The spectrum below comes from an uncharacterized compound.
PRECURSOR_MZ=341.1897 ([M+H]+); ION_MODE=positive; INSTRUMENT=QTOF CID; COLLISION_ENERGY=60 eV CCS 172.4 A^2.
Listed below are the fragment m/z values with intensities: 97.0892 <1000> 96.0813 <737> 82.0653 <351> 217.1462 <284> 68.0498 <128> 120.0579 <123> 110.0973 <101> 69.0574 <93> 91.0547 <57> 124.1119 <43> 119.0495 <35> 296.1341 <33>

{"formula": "C17H28N2O3S", "smiles": "CN(C)CC1CCN(CCOc2cccc(S(C)(=O)=O)c2)CC1"}
